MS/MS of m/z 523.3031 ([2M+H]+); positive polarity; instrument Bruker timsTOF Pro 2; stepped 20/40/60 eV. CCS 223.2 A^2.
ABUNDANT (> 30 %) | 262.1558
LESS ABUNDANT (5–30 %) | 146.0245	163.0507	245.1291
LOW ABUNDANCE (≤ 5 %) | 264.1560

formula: C14H19N3O2
groups: amide, urea, benzene ring, piperidine
smiles: CC1CCCN(C(=O)c2cccc(NC(N)=O)c2)C1
name: [3-(3-methylpiperidine-1-carbonyl)phenyl]urea
